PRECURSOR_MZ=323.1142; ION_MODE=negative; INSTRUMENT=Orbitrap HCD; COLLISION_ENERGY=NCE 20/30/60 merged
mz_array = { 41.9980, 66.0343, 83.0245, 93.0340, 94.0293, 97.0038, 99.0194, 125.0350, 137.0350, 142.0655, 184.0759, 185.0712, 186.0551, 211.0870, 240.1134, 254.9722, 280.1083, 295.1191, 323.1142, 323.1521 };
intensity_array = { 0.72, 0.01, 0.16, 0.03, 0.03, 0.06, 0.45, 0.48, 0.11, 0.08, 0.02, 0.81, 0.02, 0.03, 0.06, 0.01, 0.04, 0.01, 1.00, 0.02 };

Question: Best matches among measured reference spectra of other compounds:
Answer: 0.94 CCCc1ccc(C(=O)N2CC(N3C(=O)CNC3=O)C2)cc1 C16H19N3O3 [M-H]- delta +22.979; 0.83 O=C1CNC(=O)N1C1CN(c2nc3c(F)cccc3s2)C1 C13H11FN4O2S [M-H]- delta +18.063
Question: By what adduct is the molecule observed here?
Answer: [M-H]-
Question: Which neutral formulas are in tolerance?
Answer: C17H24O2S2 (-0.9 ppm), C16H20O7 (+1.8 ppm), C17H16N4O3 (-2.4 ppm), C10H21FN6OS2 (+3.8 ppm), C10H16N10OS (-4.5 ppm); 27 CHNOPSFCl formulas within 5 ppm
Question: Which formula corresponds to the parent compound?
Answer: C17H16N4O3
Question: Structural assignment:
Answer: C1C(N2C(=O)CNC2=O)CN1C(=O)c1ccc(-n2cccc2)cc1
